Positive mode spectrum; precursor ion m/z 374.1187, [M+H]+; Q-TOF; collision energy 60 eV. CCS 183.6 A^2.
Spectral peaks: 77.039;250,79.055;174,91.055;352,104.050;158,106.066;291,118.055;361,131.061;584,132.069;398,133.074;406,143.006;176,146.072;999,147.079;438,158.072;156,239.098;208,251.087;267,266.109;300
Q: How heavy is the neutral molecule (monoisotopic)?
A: 373.1106
Q: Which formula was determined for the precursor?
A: C18H18ClFN5O+
Q: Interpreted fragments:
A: 143.006 C7H5ClF+, 91.055 C7H7+
Q: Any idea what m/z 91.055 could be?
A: C7H7+
Q: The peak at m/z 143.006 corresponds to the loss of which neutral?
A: C11H13N5O
Q: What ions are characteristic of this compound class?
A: 91.055 = benzyl/tropylium
Q: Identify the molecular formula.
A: C18H17ClFN5O
Q: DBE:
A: 12
Q: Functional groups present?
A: benzene ring, morpholine, aryl fluoride, aryl chloride
Q: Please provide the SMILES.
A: Cc1ccc(-n2nnnc2N2CCOC(c3ccc(F)cc3Cl)C2)cc1
